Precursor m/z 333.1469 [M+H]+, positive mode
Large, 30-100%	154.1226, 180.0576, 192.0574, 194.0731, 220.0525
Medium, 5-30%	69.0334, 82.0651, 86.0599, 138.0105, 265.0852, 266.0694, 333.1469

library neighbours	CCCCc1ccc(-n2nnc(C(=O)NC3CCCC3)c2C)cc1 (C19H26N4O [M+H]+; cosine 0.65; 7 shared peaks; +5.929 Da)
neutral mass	332.1404
formula	C17H21ClN4O
fragments	265.0852 C12H14ClN4O+; 86.0599 C4H8NO+; 82.0651 C5H8N+; 69.0334 C4H5O+
smiles	CCCc1c(C(=O)NC2CCCC2)nnn1-c1ccc(Cl)cc1
name	1-(4-chlorophenyl)-N-cyclopentyl-5-propyl-1H-1,2,3-triazole-4-carboxamide
instrument	Orbitrap ID-X, MSn scans merged into one pseudo-MS2
collision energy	NCE 20/30/40/60 merged
